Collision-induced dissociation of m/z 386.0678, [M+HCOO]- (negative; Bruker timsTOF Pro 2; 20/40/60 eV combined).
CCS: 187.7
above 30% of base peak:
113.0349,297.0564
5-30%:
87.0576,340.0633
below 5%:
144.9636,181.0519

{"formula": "C15H17Cl2N3O2", "smiles": "CC(NC(N)=O)C(=O)N1CC=C(c2ccc(Cl)c(Cl)c2)CC1"}
